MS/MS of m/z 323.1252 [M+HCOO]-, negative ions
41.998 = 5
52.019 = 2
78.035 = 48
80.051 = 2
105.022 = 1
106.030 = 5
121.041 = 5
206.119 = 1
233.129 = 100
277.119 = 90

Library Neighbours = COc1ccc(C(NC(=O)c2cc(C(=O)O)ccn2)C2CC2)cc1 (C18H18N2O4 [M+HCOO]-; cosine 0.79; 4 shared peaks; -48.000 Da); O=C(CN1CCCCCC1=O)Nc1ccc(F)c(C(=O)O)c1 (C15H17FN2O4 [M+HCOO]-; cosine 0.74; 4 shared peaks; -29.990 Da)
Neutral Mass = 278.1267
Candidate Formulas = C14H24ClFS (-0.5 ppm), C14H18N2O4 (+1.2 ppm), C12H20F2N2OS (+2.0 ppm), C12H23O5P (-4.7 ppm), C8H19N6O3P (+4.9 ppm); 10 CHNOPSFCl formulas within 5 ppm
Formula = C14H18N2O4
Precursor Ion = C15H19N2O6-
Fragments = 277.119 C14H17N2O4-; 233.129 C13H17N2O2-; 121.041 C6H5N2O-; 106.030 C6H4NO-; 78.035 C5H4N-
Diagnostic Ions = 41.998 = cyanate
Groups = carboxylic acid; amide; pyridine
Smiles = c1ccc(C(=O)O)nc1C(=O)NC1CCOC(C)(C)C1
Instrument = Orbitrap ID-X, MSn scans merged into one pseudo-MS2
Collision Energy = merged NCE 15/20/40/60
